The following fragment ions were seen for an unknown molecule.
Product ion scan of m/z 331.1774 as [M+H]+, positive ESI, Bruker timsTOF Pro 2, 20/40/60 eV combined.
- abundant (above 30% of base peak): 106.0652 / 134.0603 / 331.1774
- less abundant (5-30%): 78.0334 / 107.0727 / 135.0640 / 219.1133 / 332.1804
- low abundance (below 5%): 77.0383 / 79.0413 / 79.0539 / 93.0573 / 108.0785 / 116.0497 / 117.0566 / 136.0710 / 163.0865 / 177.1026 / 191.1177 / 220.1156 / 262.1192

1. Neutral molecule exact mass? 330.1692
2. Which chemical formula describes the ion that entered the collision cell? C17H23N4O3+
3. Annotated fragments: 134.0603 C8H8NO+; 107.0727 C7H9N+; 106.0652 C7H8N+
4. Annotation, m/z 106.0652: C7H8N+
5. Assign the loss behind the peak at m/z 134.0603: C9H15N3O2
6. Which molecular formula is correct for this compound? C17H22N4O3
7. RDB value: 9
8. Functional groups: amide, pyridine, morpholine
9. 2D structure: O1CCN(C(=O)c2ccncc2CC)CC1c1nnc(C(C)C)o1
